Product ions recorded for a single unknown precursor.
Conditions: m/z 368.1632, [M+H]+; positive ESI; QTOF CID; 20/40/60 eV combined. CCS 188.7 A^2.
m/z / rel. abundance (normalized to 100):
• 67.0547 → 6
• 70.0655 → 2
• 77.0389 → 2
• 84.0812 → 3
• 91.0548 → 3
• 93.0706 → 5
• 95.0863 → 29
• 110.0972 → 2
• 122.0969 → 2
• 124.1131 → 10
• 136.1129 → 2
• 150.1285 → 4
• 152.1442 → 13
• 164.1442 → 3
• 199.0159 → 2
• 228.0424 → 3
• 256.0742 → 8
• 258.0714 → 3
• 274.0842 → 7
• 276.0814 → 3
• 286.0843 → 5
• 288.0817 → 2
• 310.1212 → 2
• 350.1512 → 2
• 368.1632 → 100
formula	C19H26ClNO4
smiles	CC1CN(CCOc2ccc(C(=O)O)cc2Cl)CC2(CCCCC2)O1
name	3-chloro-4-(2-{2-methyl-1-oxa-4-azaspiro[5.5]undecan-4-yl}ethoxy)benzoic acid
